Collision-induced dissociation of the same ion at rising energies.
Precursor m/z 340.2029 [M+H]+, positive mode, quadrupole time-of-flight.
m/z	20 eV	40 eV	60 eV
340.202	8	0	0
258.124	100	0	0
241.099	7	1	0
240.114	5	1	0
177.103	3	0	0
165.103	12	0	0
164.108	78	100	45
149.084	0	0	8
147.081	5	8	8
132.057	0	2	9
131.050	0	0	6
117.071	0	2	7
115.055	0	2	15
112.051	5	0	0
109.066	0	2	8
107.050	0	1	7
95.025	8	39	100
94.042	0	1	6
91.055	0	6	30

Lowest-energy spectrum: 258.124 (C14H16N3O2+) on top. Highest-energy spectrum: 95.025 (C4H3N2O+) on top.
{"fragments": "258.124 C14H16N3O2+; 165.103 C9H13N2O+; 164.108 C10H14NO+; 115.055 C9H7+; 95.025 C4H3N2O+; 91.055 C7H7+", "formula": "C20H25N3O2", "smiles": "COc1cccc(C2(NC(=O)c3ccn(C4CCCCC4)n3)CC2)c1"}
